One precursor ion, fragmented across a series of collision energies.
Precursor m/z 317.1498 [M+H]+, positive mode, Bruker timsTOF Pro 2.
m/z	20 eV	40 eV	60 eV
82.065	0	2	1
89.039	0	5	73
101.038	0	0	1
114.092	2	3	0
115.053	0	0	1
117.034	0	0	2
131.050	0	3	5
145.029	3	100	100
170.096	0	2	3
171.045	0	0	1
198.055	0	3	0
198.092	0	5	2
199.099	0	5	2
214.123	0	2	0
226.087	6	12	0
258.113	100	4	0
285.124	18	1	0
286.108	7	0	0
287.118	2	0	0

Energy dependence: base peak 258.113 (C15H16NO3+) at low CE -> 145.029 (C9H5O2+) at high CE.
Neutral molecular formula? C17H20N2O4
Connectivity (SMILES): CNC(=O)C1(COC)CCCN1C(=O)c1cc2ccccc2o1
